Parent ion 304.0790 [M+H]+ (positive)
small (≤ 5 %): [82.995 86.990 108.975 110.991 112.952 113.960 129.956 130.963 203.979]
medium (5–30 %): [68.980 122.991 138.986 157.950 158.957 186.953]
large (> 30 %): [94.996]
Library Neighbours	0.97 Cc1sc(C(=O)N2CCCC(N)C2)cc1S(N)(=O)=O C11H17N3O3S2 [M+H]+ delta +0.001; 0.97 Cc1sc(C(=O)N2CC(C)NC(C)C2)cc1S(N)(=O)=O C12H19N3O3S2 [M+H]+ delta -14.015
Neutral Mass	303.0711
Formula	C11H17N3O3S2
Smiles	Cc1sc(C(=O)N(C)C2CCNC2)cc1S(N)(=O)=O
Name	N,5-dimethyl-N-(pyrrolidin-3-yl)-4-sulfamoylthiophene-2-carboxamide
Instrument	Bruker timsTOF Pro 2
Collision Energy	60 eV
Ccs	176.0
